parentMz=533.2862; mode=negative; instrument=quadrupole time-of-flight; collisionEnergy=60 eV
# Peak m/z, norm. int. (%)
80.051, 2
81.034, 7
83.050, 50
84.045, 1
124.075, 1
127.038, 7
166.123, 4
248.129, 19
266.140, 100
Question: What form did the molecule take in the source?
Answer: [2M-H]-
Question: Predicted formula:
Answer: C14H21NO4
Question: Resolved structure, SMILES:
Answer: O=C(O)CCCCC(=O)N1CC2C3CCC(O3)C2C1
Question: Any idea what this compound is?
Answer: 6-{10-oxa-4-azatricyclo[5.2.1.0,2,6]decan-4-yl}-6-oxohexanoic acid
